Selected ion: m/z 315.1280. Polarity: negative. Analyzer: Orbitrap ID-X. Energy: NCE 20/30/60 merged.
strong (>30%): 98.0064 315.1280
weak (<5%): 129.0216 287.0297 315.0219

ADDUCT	[M-H]-
NEUTRAL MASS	316.1358
FORMULA	C16H20N4OS
RDBE	9
GROUPS	urea, pyridine, piperidine, thiophene
SMILES	N(C(=O)NCC1CCN(c2ccccn2)CC1)c1cccs1
